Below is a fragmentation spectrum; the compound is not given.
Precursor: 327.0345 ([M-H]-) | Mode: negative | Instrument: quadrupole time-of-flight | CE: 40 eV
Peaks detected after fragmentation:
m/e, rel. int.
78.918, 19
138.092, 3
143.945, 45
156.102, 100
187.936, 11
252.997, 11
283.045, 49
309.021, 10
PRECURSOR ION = C13H16BrN2O3-
FRAGMENTS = 309.021 C13H14BrN2O2-, 283.045 C12H16BrN2O-, 252.997 C10H10BrN2O-, 156.102 C8H14NO2-, 143.945 C4H3BrN-, 138.092 C8H12NO-, 78.918 Br-
FORMULA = C13H17BrN2O3
RDBE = 6
SMILES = C(=O)(c1cc(Br)c[nH]1)N1CCCC(CCC(=O)O)C1
